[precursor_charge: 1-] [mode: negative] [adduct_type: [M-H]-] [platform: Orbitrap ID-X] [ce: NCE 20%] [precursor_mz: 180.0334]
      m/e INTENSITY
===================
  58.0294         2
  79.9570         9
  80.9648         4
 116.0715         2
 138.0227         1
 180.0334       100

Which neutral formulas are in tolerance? C8H8ClN3 (0.0 ppm), C5H11NO4S (-1.1 ppm), C6H4FN5O (+3.8 ppm). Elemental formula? C5H11NO4S. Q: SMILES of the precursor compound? N(CCCS(=O)(=O)O)C(C)=O. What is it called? Acamprosate.
